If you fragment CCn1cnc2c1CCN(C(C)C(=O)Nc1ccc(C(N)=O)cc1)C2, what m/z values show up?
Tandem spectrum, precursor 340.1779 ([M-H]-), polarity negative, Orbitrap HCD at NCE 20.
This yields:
135.056/8.5 161.035/3.8 218.093/3.5 340.178/100.0
